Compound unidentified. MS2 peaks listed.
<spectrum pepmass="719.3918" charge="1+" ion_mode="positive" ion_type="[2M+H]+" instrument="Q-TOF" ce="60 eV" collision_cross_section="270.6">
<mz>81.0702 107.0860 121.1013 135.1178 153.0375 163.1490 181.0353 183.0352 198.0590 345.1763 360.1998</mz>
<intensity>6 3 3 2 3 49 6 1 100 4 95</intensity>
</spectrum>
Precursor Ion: C42H59N2O4S2+
Fragments: 360.1998 C21H30NO2S+, 198.0590 C9H12NO2S+, 163.1490 C12H19+, 153.0375 C8H9OS+, 81.0702 C6H9+
Formula: C21H29NO2S
Smiles: CC(NC(=O)Cc1ccc(S(C)=O)cc1)C12CC3CC(CC(C3)C1)C2
